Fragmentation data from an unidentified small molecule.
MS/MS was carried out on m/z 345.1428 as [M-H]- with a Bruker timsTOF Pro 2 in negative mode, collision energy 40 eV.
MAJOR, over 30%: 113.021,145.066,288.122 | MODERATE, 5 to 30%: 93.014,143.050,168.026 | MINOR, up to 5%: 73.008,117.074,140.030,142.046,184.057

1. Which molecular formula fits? C19H20F2N2O2
2. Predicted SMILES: CNC(=O)C(NC(=O)CCc1ccccc1C)c1ccc(F)c(F)c1
3. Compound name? N-[(3,4-difluorophenyl)(methylcarbamoyl)methyl]-3-(2-methylphenyl)propanamide
